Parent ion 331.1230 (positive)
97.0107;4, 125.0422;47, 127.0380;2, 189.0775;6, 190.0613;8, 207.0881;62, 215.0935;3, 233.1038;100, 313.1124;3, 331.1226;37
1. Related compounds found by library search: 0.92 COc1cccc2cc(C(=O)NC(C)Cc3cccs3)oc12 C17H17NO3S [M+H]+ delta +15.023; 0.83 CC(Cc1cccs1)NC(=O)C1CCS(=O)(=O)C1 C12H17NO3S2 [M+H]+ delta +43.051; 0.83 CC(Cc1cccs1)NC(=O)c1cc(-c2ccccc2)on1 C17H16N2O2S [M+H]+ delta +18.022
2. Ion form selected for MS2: [M+H]+
3. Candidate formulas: C16H18N4O2S (+2.0 ppm), C23H19Cl (-5.5 ppm), C9H19FN4O8 (-9.0 ppm); 67 CHNOPSFCl formulas within 10 ppm
4. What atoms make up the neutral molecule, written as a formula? C16H18N4O2S
5. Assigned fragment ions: 233.1038 C11H13N4O2+; 207.0881 C9H11N4O2+; 190.0613 C9H8N3O2+; 189.0775 C9H9N4O+; 125.0422 C7H9S+; 97.0107 C5H5S+
6. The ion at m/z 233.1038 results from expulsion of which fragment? C5H6S
7. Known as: 1,6-dimethyl-3-oxo-N-[1-(thiophen-2-yl)propan-2-yl]-1H,2H,3H-pyrazolo[3,4-b]pyridine-4-carboxamide
8. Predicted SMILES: O=c1[nH]n(C)c2nc(C)cc(C(=O)NC(C)Cc3cccs3)c12
9. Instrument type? Bruker timsTOF Pro 2
10. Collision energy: 20 eV
11. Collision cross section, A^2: 176.7
